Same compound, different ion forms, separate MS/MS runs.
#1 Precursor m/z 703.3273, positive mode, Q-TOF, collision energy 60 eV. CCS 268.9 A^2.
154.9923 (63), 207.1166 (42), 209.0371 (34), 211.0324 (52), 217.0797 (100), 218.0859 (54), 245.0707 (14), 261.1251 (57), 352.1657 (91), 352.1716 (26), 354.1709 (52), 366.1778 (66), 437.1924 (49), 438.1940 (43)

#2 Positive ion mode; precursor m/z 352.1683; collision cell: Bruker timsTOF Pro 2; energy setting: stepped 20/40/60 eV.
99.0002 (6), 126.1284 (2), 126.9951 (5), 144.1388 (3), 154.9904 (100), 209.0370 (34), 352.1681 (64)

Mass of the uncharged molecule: 351.1600 from 703.3273 as [2M+H]+; 351.1610 from 352.1683 as [M+H]+.
{"formula": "C19H26ClNO3", "fragments": "from the [M+H]+ precursor, 209.0370 C11H10ClO2+, 154.9904 C7H4ClO2+, 126.9951 C6H4ClO+, 99.0002 C5H4Cl+", "smiles": "CCCC1(CO)CCN(C(=O)c2ccc(OC3CCC3)cc2Cl)C1"}
